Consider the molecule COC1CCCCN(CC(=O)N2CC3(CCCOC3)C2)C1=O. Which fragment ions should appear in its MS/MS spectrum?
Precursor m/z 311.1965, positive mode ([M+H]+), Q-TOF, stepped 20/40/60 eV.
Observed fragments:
# high [30-100%]
128.1074; 184.0976
# mid [5-30%]
96.0809; 98.0966; 156.1024
# low [0-5%]
311.1962
CCS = 175.2
